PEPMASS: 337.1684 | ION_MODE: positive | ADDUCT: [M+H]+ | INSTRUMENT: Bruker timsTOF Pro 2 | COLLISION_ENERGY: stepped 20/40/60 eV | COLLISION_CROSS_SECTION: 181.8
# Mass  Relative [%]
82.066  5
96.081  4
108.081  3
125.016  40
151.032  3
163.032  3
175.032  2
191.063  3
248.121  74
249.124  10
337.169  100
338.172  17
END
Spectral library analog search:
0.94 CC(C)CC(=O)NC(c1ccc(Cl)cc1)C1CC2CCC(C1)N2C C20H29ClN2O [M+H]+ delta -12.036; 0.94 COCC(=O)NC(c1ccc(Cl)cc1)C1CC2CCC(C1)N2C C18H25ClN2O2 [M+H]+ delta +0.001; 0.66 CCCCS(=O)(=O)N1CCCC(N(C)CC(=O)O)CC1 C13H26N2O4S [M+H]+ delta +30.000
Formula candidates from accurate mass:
C14H26FN2O4P (-0.9 ppm), C18H25ClN2O2 (+2.0 ppm), C8H23ClF2N8O2 (+3.2 ppm), C14H18F2N8 (-3.3 ppm), C11H19F3N8O (-6.7 ppm); 44 CHNOPSFCl formulas within 10 ppm
What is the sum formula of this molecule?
C18H25ClN2O2
Which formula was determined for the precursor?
C18H26ClN2O2+
Hallmark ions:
125.016 = chlorobenzyl
Enter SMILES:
c1(C(NC(=O)C(C)O)C2CC3CCC(C2)N3C)ccc(Cl)cc1
Name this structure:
N-[(4-chlorophenyl)({8-methyl-8-azabicyclo[3.2.1]octan-3-yl})methyl]-2-hydroxypropanamide
